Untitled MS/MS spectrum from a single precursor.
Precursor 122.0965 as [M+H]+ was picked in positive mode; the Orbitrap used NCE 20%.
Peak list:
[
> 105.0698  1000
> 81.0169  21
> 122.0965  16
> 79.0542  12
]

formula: C8H11N
name: Phenethylamine
smiles: NCCc1ccccc1
